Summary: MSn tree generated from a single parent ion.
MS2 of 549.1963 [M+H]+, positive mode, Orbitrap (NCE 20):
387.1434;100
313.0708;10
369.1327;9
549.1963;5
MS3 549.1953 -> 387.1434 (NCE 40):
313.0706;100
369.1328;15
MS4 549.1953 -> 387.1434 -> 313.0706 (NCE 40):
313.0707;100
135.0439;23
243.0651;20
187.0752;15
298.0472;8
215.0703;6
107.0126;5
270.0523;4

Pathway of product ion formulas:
C27H33O12+ -(C6H10O5)-> C21H23O7+ -(C4H10O)-> C17H13O6+
formula: C27H32O12
class: Flavonoids
smiles: COc1ccc(-c2oc3c(CCC(C)(C)O)c(OC4OC(CO)C(O)C(O)C4O)cc(O)c3c(=O)c2O)cc1
name: Maohuoside A
